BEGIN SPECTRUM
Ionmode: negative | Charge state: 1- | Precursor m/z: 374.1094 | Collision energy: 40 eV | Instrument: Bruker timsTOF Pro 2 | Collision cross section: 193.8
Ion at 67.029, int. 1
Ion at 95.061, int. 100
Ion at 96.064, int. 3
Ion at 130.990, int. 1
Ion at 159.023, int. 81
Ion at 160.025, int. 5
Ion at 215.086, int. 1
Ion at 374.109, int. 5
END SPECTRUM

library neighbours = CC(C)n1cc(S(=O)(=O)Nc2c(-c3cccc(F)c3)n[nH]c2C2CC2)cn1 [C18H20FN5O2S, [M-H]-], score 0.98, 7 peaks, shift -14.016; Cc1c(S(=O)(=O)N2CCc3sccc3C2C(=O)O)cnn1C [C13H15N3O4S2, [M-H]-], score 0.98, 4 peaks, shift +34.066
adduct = [M-H]-
formula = C17H18FN5O2S
smiles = CCn1cc(S(=O)(=O)Nc2c(-c3cccc(F)c3)n[nH]c2C2CC2)cn1
